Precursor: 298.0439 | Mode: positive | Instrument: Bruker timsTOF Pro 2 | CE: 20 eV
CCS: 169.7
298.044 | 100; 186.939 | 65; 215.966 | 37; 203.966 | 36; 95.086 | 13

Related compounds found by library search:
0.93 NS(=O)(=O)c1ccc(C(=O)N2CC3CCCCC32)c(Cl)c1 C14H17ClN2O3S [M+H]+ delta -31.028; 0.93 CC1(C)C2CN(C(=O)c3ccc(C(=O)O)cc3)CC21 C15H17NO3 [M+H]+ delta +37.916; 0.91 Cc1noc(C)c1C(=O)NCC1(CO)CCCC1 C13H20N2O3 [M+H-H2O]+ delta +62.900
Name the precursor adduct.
[M+H-CH3OH]+
Deduce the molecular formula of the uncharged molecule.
C14H20BrNO3
What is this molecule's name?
5-bromo-N-[(1-methoxycyclohexyl)methyl]-3-methylfuran-2-carboxamide
Give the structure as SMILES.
COC1(CNC(=O)c2oc(Br)cc2C)CCCCC1
